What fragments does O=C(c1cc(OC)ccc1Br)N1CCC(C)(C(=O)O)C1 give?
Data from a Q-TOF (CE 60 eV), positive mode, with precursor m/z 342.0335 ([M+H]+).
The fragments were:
mz 75.023 abund 3 "C6H3+"
mz 77.038 abund 3 "C6H5+"
mz 78.047 abund 32 "C6H6+"
mz 141.942 abund 3 "C5H3Br+"
mz 154.950 abund 45 "C6H4Br+"
mz 156.965 abund 5 "C6H6Br+"
mz 169.937 abund 100 "C6H3BrO+"
mz 182.956 abund 3
mz 184.960 abund 32 "C7H6BrO+"
mz 212.955 abund 21 "C8H6BrO2+"
Collision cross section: 165.2
